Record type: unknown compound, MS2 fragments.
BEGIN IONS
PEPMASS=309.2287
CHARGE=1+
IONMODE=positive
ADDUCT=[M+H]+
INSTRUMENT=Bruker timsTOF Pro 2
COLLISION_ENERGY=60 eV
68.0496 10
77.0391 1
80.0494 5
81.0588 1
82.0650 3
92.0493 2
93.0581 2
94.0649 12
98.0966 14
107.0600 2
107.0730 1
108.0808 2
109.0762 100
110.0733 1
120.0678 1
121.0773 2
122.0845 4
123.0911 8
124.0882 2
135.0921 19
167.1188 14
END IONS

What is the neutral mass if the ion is [M+H]+? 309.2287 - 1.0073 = 308.2214 Da.
We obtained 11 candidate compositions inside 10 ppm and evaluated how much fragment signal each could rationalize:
C16H28N4O2 +0.6 ppm, 100%
C9H28N10S -1.6 ppm, 20%
C9H25FN10O +5.6 ppm, 20%
C12H24N10 +9.4 ppm, 92%
Anyone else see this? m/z 167.1188 fits C9H15N2O+ from C16H28N4O2 but nothing from C12H24N10.
Assigned: C16H28N4O2; ppm error +0.6; rings + double bonds 5.
Sub-formulas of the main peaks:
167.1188 C9H15N2O+, loss of C7H14N2O
135.0921 C8H11N2+, loss of C8H18N2O2
109.0762 C6H9N2+, loss of C10H20N2O2
98.0966 C6H12N+, loss of C10H17N3O2
94.0649 C6H8N+, loss of C10H21N3O2
Result: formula C16H28N4O2, SMILES COCCn1nc(C)c(CNC(=O)CN2CCC(C)C2)c1C
